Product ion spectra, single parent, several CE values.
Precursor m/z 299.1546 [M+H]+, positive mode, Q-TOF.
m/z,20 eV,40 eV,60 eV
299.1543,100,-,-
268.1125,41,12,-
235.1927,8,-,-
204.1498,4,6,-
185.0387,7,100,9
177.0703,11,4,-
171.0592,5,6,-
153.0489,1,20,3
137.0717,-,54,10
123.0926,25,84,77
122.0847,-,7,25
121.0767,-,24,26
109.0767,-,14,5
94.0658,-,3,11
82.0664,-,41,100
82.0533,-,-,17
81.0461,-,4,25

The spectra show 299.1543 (C13H23N4O2S+) as the strongest signal at low energy, with 82.0664 (C5H8N+) taking its place at high energy.
Peak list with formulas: 268.1125 C12H18N3O2S+; 185.0387 C7H9N2O2S+; 177.0703 C6H13N2O2S+; 123.0926 C7H11N2+; 122.0847 C7H10N2+; 121.0767 C7H9N2+; 109.0767 C6H9N2+; 94.0658 C6H8N+
Assigned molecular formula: C13H22N4O2S
Structural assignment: CNCC1CCCN1S(=O)(=O)c1cn2c(n1)CCCC2
